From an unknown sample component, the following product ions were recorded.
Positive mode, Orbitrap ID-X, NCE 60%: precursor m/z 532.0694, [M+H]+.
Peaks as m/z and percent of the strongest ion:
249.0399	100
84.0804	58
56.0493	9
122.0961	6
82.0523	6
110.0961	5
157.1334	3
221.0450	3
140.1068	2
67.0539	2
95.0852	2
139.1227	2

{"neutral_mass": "531.0631", "precursor_ion": "C21H22F3IN3O2+", "fragments": "249.0399 C13H6F3NO+, 84.0804 C5H10N+, 56.0493 C3H6N+", "diagnostic_ions": "84.0804 = tetrahydropyridinium (piperidine type)", "formula": "C21H21F3IN3O2", "rdbe": "11", "class": "Benzoic acids and derivatives", "groups": "amide, alcohol, secondary amine, aniline nitrogen, benzene ring, piperidine, aryl fluoride", "name": "Cobimetinib", "smiles": "O=C(c1ccc(F)c(F)c1Nc1ccc(I)cc1F)N1CC(O)(C2CCCCN2)C1"}
